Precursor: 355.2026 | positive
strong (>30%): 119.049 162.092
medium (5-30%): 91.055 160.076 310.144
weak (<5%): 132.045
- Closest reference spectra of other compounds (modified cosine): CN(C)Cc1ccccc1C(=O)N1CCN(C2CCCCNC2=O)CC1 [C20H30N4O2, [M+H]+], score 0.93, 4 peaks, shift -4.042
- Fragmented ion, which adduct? [M+H]+
- Which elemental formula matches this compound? C21H26N2O3
- Deduce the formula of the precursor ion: C21H27N2O3+
- Assign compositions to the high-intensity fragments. 162.092 C10H12NO+; 119.049 C8H7O+; 91.055 C7H7+
- Signature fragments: 91.055 = benzyl/tropylium
- Unsaturation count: 10
- Tentative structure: COc1cccc(C2CN(C(=O)c3ccccc3CN(C)C)CCO2)c1
- Instrument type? Bruker timsTOF Pro 2
- Energy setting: 40 eV
- Collision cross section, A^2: 182.3
